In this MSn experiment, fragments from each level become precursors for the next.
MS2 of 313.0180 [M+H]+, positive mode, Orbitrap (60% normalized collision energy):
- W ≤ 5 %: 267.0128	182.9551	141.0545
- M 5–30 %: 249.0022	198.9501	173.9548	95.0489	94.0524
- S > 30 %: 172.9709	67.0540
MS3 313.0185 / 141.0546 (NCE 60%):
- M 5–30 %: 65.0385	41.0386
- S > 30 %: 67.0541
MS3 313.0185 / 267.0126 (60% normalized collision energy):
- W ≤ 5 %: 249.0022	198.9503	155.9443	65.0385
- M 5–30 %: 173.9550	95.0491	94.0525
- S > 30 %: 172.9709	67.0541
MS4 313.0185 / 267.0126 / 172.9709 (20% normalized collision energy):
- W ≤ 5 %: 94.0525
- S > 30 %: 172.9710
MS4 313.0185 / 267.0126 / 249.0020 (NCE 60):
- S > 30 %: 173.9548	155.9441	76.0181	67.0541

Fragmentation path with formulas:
C12H14BrN2O3+, minus C5H5BrN2 gives C7H9O3+
C12H14BrN2O3+, minus CH2O2 gives C11H12BrN2O+, minus C6H6O gives C5H6BrN2+
C12H14BrN2O3+, minus CH2O2 gives C11H12BrN2O+, minus H2O gives C11H10BrN2+
formula: C12H13BrN2O3
smiles: O=C(O)C1CCC(C(=O)Nc2ccc(Br)cn2)C1
